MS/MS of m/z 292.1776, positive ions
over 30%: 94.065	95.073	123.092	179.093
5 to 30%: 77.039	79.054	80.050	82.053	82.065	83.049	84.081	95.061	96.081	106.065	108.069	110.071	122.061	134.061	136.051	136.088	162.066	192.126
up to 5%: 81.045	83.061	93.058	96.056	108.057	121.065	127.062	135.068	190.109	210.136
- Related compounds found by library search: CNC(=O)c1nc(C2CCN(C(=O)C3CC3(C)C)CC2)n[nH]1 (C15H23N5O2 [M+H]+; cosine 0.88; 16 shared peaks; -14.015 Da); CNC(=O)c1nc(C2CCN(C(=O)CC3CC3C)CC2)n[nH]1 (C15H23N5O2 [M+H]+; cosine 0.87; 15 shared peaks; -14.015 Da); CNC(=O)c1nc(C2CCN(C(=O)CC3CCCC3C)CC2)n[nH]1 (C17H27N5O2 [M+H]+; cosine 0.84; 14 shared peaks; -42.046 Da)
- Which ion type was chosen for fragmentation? [M+H]+
- What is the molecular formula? C14H21N5O2
- What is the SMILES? CNC(=O)c1nc(C2CCN(C(=O)C3CC3C)CC2)n[nH]1
- Which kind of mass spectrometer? Bruker timsTOF Pro 2
- Collision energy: 60 eV
- CCS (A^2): 163.8
